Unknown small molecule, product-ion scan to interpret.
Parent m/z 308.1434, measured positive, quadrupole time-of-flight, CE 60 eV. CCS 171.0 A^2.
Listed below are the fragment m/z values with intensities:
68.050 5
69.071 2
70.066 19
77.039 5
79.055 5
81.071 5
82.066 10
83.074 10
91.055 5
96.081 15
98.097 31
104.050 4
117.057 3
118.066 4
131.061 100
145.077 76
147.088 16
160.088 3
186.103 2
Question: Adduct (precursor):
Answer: [M+H]+
Question: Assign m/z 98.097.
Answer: C6H12N+
Question: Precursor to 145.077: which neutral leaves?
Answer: C6H13NO2S
Question: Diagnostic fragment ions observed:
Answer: 77.039 = phenyl
Question: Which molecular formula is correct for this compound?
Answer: C15H21N3O2S
Question: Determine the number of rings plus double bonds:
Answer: 7
Question: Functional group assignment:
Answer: sulfonamide, benzene ring, imidazole
Question: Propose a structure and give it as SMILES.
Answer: Cc1cc2ncn(S(=O)(=O)N3CCCCCC3)c2cc1C
Question: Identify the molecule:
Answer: 1-(azepane-1-sulfonyl)-5,6-dimethyl-1H-1,3-benzodiazole
